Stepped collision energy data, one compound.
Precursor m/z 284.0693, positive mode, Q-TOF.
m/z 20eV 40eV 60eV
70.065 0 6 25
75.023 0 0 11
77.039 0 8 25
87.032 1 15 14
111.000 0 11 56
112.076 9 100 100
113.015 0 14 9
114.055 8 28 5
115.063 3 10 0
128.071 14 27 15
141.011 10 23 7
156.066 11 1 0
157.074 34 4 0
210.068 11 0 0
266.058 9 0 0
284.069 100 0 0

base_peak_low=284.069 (C13H15ClNO4+); base_peak_high=112.076 (C6H10NO+)
Ion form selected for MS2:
[M+H]+
MS2 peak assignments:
210.068 C11H13ClNO+, 157.074 C7H11NO3+, 156.066 C7H10NO3+, 141.011 C7H6ClO+, 128.071 C6H10NO2+, 114.055 C5H8NO2+, 113.015 C6H6Cl+, 112.076 C6H10NO+
Give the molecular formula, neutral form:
C13H14ClNO4
What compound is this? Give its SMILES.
C(Oc1ccccc1Cl)C(=O)N1CCC(C(=O)O)C1
